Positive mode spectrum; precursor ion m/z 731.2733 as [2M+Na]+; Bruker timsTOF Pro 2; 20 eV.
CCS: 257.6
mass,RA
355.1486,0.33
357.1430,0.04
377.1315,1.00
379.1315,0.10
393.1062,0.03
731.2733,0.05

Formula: C17H23FN2O3S
Rdbe: 7
